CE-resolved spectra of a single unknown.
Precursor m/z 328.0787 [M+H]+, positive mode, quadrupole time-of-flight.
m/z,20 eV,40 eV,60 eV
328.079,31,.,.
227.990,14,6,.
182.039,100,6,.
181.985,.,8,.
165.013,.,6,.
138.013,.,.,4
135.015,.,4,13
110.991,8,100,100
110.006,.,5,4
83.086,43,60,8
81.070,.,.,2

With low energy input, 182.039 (C7H8N3OS+) is the prominent product ion; with high energy input, 110.991 (C5H3OS+) is.
1. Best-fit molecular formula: C13H17N3O3S2
2. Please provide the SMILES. CC1(CS(=O)(=O)NCc2noc(-c3cccs3)n2)CCC1
